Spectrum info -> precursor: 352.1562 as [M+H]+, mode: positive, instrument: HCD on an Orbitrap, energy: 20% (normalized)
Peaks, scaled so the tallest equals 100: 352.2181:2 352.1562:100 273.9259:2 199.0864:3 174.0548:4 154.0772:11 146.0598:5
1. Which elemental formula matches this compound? C19H18FN5O
2. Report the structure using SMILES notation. Cc1ncnc(N2CCN(C(=O)c3nccc4ccccc34)CC2)c1F
